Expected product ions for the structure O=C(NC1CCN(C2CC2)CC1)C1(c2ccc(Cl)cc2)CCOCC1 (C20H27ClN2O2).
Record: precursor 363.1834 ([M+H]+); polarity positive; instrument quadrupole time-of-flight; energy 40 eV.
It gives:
ABUNDANT [> 30 %]: 124.1130 [C8H14N+],125.0158 [C7H6Cl+],165.0472 [C10H10Cl+],195.0576 [C11H12ClO+],363.1845 [C20H28ClN2O2+]
LESS ABUNDANT [5–30 %]: 130.0781 [C10H10+],137.0157 [C8H6Cl+],139.0312 [C8H8Cl+],142.0782 [C11H10+],151.0312 [C9H8Cl+],167.0263 [C9H8ClO+],167.0629 [C10H12Cl+],177.0472 [C11H10Cl+],306.1264 [C17H21ClNO2+]
